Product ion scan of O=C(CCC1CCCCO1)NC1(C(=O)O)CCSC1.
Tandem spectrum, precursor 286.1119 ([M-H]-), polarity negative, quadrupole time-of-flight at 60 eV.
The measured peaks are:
	83.051(9) <C5H7O->
	98.061(13) <C5H8NO->
	107.050(17) <C7H7O->
	109.066(100) <C7H9O->
	109.071(30)
	111.081(81) <C7H11O->
	119.049(3)
	119.053(11)
	125.099(10) <C8H13O->
	139.078(22) <C8H11O2->
	146.028(5) <C5H8NO2S->
	150.092(6) <C9H12NO->
	155.107(9)
	166.124(41) <C10H16NO->
	178.123(8) <C11H16NO->
	196.135(10) <C11H18NO2->
	196.143(11)
